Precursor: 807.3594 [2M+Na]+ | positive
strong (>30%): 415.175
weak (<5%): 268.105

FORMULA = C22H24N4O3
FRAGMENTS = 415.175 C22H24N4NaO3+
INSTRUMENT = Bruker timsTOF Pro 2
COLLISION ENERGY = 60 eV
CCS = 284.8
